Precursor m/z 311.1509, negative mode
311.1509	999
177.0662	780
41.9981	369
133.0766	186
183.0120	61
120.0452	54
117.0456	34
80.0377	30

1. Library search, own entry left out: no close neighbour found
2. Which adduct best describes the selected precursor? [M-H]-
3. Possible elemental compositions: C17H20N4O2 (-1.4 ppm), C8H22FN8O2P (-1.8 ppm), C12H23F3N4S (-4.4 ppm); 16 CHNOPSFCl formulas within 5 ppm
4. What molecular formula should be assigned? C17H20N4O2
5. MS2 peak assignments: 177.0662 C9H9N2O2-; 133.0766 C8H9N2-; 120.0452 C7H6NO-; 117.0456 C7H5N2-; 41.9981 CNO-
6. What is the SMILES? CNC(=O)c1cccc(C(=O)N2CCCCC2c2ccn[nH]2)c1
7. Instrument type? Orbitrap ID-X
8. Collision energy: stepped or merged NCE 20/30/45/60
